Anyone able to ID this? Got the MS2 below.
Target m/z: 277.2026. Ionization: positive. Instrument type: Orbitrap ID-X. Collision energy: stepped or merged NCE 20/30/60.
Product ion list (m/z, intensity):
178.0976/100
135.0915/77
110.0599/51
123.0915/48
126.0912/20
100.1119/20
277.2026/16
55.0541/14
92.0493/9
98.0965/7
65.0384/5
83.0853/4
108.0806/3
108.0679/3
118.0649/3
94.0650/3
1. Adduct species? [M+H]+
2. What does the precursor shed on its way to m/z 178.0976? C6H13N
3. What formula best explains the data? C15H24N4O
4. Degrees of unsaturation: 6
5. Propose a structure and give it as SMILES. C1CCCCCN1C(=O)NCc1cccnc1N(C)C
